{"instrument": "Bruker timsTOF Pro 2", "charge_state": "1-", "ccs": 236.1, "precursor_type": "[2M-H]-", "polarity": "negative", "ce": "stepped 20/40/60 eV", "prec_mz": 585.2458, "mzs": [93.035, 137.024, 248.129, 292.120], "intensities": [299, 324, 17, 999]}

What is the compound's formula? C15H19NO5. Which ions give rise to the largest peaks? 292.120 C15H18NO5-; 137.024 C7H5O3-; 93.035 C6H5O-. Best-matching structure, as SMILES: O=C(O)c1ccc(OCCNC(=O)C2CCOCC2)cc1.
